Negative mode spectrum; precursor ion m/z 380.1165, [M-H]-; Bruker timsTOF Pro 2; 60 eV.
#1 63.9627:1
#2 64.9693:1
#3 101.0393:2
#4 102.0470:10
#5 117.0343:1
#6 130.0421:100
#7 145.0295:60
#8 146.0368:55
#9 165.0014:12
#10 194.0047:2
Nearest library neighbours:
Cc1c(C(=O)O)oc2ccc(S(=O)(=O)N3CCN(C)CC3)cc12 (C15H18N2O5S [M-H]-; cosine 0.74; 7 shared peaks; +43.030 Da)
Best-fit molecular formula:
C18H23NO6S
Composition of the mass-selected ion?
C18H22NO6S-
Functional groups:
carboxylic acid; methoxy; sulfonamide; benzene ring; furan
Structure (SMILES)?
COC1CCC(N(C)S(=O)(=O)c2ccc3oc(C(=O)O)c(C)c3c2)CC1
